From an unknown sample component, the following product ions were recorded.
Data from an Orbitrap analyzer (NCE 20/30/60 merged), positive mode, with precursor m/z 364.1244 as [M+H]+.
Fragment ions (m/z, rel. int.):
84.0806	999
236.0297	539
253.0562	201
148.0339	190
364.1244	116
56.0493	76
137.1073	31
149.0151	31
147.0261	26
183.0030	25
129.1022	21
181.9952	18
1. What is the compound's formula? C18H22ClN3OS
2. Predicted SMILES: s1c(C(C)NC(=O)C2CCCCN2)nc(-c2ccc(Cl)cc2)c1C
